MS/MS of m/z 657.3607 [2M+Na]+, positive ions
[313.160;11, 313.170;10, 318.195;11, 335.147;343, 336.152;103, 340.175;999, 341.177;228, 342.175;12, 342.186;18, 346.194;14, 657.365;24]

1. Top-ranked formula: C16H23N5O2
2. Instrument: Bruker timsTOF Pro 2
3. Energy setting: 20 eV
4. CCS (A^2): 257.9
